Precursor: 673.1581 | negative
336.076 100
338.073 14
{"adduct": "[2M-H]-", "formula": "C15H16ClN3O4", "precursor_ion": "C30H31Cl2N6O8-", "fragments": "336.076 C15H15ClN3O4-", "instrument": "Bruker timsTOF Pro 2", "collision_energy": "20 eV", "ccs": "249.2"}
